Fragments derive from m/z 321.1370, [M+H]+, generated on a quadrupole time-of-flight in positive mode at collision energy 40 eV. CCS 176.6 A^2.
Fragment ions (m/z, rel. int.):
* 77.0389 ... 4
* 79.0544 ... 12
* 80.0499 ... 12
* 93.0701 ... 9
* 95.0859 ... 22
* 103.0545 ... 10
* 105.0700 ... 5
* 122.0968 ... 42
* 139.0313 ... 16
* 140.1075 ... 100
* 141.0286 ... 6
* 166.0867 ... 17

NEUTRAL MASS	320.1292
FRAGMENTS	140.1075 C8H14NO+, 122.0968 C8H12N+, 95.0859 C7H11+
FORMULA	C17H21ClN2O2
GROUPS	urea; benzene ring; pyrrolidine; aryl chloride
SMILES	CC(NC(=O)N1CC2C3CCC(O3)C2C1)c1cccc(Cl)c1
